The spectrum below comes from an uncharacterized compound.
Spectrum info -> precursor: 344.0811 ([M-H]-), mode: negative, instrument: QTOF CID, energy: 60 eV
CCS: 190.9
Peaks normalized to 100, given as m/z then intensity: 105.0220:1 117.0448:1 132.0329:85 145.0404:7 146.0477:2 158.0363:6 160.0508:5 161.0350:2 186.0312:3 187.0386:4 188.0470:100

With [M-H]- as the ion type, we get M = 344.0811 + 1.0073 = 345.0884.
Mass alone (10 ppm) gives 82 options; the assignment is C17H16ClN3O3, error +1.0 ppm, RDBE 11.
Taking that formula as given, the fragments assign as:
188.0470 C9H6N3O2-, loss of C8H9ClO
160.0508 C8H6N3O-, loss of C9H9ClO2
158.0363 C8H4N3O-, loss of C9H11ClO2
145.0404 C8H5N2O-, loss of C9H10ClNO2
Fragment-to-structure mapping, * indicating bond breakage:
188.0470 *CNC(=O)c1ccc2[nH]c(=O)[nH]c2c1
Assigned: N-[2-(3-chlorophenyl)-2-methoxyethyl]-2-oxo-2,3-dihydro-1H-1,3-benzodiazole-5-carboxamide / C17H16ClN3O3 / COC(CNC(=O)c1ccc2[nH]c(=O)[nH]c2c1)c1cccc(Cl)c1
